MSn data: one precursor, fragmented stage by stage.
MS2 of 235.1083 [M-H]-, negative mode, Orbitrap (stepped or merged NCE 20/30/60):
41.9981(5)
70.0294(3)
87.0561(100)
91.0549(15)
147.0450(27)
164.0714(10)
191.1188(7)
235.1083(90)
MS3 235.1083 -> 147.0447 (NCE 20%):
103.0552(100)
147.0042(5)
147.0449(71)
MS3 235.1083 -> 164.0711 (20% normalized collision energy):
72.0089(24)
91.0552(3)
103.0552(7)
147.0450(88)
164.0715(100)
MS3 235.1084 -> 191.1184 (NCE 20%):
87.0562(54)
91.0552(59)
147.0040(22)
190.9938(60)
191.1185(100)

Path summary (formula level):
C12H15N2O3- -(C3H8N2O)-> C9H7O2-
C12H15N2O3- -(C3H5NO)-> C9H10NO2-
C12H15N2O3- -(CO2)-> C11H15N2O-
1. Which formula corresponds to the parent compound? C12H16N2O3
2. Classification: Carboxylic acids and derivatives / Amino acids, peptides, and analogues
3. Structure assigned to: Ala-phe
4. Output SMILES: CC(N)C(=O)NC(Cc1ccccc1)C(=O)O
